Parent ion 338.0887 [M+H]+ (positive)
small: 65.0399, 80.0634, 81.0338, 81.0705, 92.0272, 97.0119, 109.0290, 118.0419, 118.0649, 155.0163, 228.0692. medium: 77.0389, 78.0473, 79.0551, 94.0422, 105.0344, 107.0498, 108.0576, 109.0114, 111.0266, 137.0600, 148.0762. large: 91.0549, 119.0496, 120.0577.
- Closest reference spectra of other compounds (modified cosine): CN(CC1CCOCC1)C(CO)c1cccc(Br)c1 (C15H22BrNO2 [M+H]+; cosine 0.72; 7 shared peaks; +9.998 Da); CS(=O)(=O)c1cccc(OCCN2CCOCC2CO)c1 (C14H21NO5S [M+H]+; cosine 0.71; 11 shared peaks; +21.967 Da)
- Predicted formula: C16H19NO3S2
- Tentative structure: CS(=O)(=O)c1cccc(OCCN2CCc3sccc3C2)c1
- Identified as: 5-[2-(3-methanesulfonylphenoxy)ethyl]-4H,5H,6H,7H-thieno[3,2-c]pyridine
- MS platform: Bruker timsTOF Pro 2
- Energy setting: 60 eV
- Collision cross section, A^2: 174.5
